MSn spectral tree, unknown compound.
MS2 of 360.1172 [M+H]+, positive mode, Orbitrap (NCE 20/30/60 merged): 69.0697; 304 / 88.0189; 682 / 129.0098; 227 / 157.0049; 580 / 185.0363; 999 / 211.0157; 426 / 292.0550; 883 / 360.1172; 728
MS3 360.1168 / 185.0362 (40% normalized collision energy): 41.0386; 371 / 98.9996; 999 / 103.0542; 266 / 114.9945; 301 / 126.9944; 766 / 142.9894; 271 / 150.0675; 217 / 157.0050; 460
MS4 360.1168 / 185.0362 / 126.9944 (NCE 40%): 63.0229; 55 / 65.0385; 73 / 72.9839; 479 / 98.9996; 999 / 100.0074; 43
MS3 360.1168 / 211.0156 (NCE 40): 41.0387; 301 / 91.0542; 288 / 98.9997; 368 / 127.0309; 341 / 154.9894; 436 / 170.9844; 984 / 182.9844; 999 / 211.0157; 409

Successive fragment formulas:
C17H21ClF2NO3+, minus C8H11F2NO gives C9H10ClO2+, minus C3H6O gives C6H4ClO+
C17H21ClF2NO3+, minus C7H13F2N gives C10H8ClO3+
formula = C17H20ClF2NO3
smiles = O=C(c1cc(Cl)c2c(c1)OCCCO2)N(CC(F)F)CC1CCC1
name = 9-chloro-N-(cyclobutylmethyl)-N-(2,2-difluoroethyl)-3,4-dihydro-2H-1,5-benzodioxepine-7-carboxamide
